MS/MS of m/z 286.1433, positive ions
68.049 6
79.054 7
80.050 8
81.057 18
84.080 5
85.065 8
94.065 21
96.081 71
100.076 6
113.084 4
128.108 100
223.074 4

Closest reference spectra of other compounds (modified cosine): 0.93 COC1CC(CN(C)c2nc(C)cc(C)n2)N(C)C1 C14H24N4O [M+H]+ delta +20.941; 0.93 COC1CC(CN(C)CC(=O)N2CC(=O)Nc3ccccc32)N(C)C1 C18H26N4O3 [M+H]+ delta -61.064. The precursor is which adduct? [M+H]+. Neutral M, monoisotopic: 285.1356. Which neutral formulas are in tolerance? C15H21F2NS (-0.9 ppm), C12H20ClN5O (+1.4 ppm), C10H16FN7O2 (+3.8 ppm), C11H24ClNO5 (+6.0 ppm), C8H24N5O2PS (-9.9 ppm); 25 CHNOPSFCl formulas within 10 ppm. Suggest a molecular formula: C12H20ClN5O. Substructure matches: methoxy, tertiary amine, pyrrolidine, pyrimidine, aryl chloride. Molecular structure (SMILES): COC1CC(CN(C)c2ncnc(N)c2Cl)N(C)C1. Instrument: Bruker timsTOF Pro 2. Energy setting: 40 eV. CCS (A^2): 159.7.
